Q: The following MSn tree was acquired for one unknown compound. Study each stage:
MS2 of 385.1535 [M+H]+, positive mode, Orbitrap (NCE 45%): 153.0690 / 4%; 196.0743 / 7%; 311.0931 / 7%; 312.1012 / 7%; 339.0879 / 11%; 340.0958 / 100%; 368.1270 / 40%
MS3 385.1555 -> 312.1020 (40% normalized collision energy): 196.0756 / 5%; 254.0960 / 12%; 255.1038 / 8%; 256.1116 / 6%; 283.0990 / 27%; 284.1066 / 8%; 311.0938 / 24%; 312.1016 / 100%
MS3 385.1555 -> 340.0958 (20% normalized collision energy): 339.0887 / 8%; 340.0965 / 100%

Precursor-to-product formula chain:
C24H21N2O3+ -(C3H7NO)-> C21H14NO2+
C24H21N2O3+ -(C2H7N)-> C22H14NO3+
{"formula": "C24H20N2O3", "smiles": "CCOc1cccc2cc(C(N)=O)c(=Nc3ccc(-c4ccccc4)cc3)oc12"}
